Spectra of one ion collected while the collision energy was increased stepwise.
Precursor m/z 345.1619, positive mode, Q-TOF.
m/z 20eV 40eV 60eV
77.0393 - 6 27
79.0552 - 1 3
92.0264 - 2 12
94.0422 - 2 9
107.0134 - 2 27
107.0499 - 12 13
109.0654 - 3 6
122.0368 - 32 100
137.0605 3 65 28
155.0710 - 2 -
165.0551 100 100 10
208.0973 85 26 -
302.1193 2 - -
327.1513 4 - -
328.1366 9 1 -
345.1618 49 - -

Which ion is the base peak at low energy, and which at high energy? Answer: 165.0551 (C9H9O3+) and 122.0368 (C7H6O2+), respectively.
Q: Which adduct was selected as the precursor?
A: [M+H]+
Q: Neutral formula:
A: C19H21FN2O3
Q: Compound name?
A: 1-(3,5-dimethoxybenzoyl)-2-(3-fluorophenyl)piperazine
Q: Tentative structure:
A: COc1cc(OC)cc(C(=O)N2CCNCC2c2cccc(F)c2)c1
